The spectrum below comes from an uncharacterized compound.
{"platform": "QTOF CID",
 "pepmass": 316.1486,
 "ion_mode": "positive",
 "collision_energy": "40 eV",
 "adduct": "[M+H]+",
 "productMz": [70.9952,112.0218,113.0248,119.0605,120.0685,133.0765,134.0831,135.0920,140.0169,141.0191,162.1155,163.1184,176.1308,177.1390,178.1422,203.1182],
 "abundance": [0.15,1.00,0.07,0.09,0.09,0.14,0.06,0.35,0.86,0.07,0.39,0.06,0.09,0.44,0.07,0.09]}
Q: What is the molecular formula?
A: C17H21N3OS
Q: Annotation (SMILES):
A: Cc1nc(CC(=O)N2CC(C)CN(C)c3ccccc32)cs1
